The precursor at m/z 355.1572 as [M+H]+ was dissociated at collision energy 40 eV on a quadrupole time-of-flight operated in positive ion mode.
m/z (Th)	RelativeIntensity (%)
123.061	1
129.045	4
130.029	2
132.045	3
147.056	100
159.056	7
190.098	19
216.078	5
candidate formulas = C11H21ClF2N8O (+1.2 ppm), C19H19FN4O2 (+2.0 ppm), C11H26N6O3S2 (-2.4 ppm), C12H24F2N6S2 (+7.7 ppm), C9H23FN10S2 (-9.4 ppm); 68 CHNOPSFCl formulas within 10 ppm
formula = C19H19FN4O2
fragments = 216.078 C11H10N3O2+; 190.098 C10H12N3O+; 159.056 C9H7N2O+
smiles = c1cc(CCNC(=O)N(C)Cc2nc3ccccc3c(=O)[nH]2)ccc1F
